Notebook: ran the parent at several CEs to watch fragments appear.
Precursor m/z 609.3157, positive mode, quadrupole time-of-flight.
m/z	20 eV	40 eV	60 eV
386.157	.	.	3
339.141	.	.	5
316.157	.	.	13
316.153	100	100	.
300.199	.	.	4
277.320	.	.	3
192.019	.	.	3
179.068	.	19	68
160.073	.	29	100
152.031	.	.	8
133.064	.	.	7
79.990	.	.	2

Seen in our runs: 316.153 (C16H23NNaO4+) tops the low-energy scan, 160.073 (C8H11NNaO+) tops the high-energy scan.
Which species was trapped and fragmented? [2M+Na]+. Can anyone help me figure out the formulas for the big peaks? 316.153 C16H23NNaO4+, 179.068 C8H12NaO3+, 160.073 C8H11NNaO+. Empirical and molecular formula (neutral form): C16H23NO4. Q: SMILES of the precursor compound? c1(NC(=O)CC(C)(C(=O)O)C(C)C)ccccc1OCC.
